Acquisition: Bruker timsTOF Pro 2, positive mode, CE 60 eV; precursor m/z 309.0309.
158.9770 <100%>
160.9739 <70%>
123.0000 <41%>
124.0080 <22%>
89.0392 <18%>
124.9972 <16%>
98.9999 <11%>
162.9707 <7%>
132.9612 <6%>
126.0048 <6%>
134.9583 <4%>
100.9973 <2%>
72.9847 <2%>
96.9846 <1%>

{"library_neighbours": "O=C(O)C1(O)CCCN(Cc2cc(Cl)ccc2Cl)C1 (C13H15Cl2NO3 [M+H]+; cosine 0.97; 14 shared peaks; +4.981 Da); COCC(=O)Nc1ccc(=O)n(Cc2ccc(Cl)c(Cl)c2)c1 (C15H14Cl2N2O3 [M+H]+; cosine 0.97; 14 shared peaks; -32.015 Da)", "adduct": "[M+H]+", "formula": "C13H10Cl2N4O", "precursor_ion": "C13H11Cl2N4O+", "fragments": "158.9770 C7H5Cl2+; 124.0080 C7H5Cl+; 123.0000 C7H4Cl+", "smiles": "Cn1ncc2c(=O)n(Cc3ccc(Cl)cc3Cl)cnc21"}
